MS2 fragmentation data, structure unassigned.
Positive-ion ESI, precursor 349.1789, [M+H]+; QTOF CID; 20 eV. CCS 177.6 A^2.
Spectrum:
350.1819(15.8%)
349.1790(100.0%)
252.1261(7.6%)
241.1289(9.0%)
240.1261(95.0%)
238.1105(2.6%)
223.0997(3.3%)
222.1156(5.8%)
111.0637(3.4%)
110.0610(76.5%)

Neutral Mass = 348.1710
Fragments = 252.1261 C11H15FN5O+; 240.1261 C10H15FN5O+; 223.0997 C10H12FN4O+; 222.1156 C10H13FN5+
Formula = C16H21FN6O2
Smiles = Cc1noc(C)c1CN1CC(F)CC1CNC(=O)c1nccnc1N
